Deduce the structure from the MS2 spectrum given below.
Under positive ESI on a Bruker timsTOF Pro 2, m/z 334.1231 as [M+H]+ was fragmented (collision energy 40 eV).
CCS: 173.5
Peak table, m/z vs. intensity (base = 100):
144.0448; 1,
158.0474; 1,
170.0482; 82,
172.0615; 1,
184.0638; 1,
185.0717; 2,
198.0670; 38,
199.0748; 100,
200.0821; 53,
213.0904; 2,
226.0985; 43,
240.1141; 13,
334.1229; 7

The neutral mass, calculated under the [M+H]+ assumption, is 334.1231 - 1.0073 = 333.1158 Da.
Searched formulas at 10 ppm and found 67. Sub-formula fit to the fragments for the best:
C16H17ClFN5 +0.5 ppm, 100%
C14H13F2N7O +2.6 ppm, 100%
C16H19N3O3S +3.3 ppm, 100%
C14H21F2N3S2 +4.0 ppm, 100%
C14H16FN7S -4.1 ppm, 100%
Coverage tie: C16H19N3O3S and C16H17ClFN5. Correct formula C16H19N3O3S, mass error +3.3 ppm, RDBE 9.
Interpretation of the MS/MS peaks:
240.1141 C14H14N3O+, loss of C2H6O2S
226.0985 C13H12N3O+, loss of C3H8O2S
200.0821 C11H10N3O+, loss of C5H10O2S
198.0670 C11H8N3O+, loss of C5H12O2S
170.0482 C10H6N2O+, loss of C6H14NO2S
The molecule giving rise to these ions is CCS(=O)(=O)CC(C)N(C)c1ncnc2c1oc1ccccc12 (C16H19N3O3S).
